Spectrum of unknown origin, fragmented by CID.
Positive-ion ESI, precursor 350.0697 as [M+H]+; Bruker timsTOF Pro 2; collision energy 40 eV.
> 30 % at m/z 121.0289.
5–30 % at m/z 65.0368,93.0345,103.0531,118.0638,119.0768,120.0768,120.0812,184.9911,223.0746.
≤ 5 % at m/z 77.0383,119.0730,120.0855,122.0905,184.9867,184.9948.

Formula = C16H15NO6S
Smiles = O=C(O)C(Cc1ccccc1)NS(=O)(=O)c1cccc2c1OCO2
